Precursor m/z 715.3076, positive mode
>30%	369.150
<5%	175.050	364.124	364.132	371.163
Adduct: [2M+Na]+
Neutral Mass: 346.1605
Formula: C18H20F2N4O
Fragments: 369.150 C18H20F2N4NaO+
Instrument: Bruker timsTOF Pro 2
Collision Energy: 40 eV
Ccs: 260.3
